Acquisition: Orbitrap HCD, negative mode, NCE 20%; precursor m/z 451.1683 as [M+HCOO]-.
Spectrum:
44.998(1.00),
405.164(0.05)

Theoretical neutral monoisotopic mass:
406.1704
Empirical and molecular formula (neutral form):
C21H24F2N2O4
Name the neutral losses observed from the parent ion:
CH2O2 (formic acid from the adduct) to 405.164
Structure, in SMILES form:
O=C(NCc1ccc(Oc2ccccc2F)c(F)c1)N1CCC(OCCO)CC1
